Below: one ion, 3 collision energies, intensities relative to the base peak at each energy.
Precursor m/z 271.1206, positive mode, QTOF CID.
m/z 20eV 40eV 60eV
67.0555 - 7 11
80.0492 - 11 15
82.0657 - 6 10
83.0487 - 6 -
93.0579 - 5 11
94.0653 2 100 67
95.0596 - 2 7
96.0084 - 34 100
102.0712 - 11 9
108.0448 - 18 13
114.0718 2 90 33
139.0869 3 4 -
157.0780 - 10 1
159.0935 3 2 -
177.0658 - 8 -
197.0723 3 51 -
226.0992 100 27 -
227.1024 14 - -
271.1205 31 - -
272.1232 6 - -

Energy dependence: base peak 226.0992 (C10H13FN3O2+) at low CE -> 96.0084 (C4H2NO2+) at high CE.
Question: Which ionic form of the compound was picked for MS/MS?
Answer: [M+H]+
Question: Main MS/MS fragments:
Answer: 226.0992 C10H13FN3O2+, 197.0723 C9H10FN2O2+, 157.0780 C7H10FN2O+, 114.0718 C6H9FN+, 108.0448 C6H6NO+, 102.0712 C5H9FN+, 96.0084 C4H2NO2+, 94.0653 C6H8N+
Question: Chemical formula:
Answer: C11H15FN4O3
Question: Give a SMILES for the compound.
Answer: NC(=O)CN1CC(F)CC1CNC(=O)c1ccon1
